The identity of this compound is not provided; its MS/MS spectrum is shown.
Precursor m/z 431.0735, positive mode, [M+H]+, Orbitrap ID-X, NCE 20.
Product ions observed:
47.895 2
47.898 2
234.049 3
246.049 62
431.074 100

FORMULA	C20H16ClFN4O2S
SMILES	O=C(COc1ccc(Cl)cc1)NCCc1csc2nc(-c3ccc(F)cc3)nn12
